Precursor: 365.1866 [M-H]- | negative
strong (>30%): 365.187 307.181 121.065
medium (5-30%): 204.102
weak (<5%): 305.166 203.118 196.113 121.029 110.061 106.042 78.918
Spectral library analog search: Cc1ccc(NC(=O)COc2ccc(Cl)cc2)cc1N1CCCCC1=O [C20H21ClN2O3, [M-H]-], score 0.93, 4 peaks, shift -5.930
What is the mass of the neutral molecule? 366.1943
What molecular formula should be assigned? C22H26N2O3
Formula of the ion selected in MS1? C22H25N2O3-
Label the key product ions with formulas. 307.181 C20H23N2O-; 305.166 C20H21N2O-; 121.065 C8H9O-
Report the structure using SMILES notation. CCc1cccc(OCC(=O)Nc2cccc(C(=O)N3CCCCC3)c2)c1
MS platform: Orbitrap ID-X
Energy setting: merged NCE 20/45/60
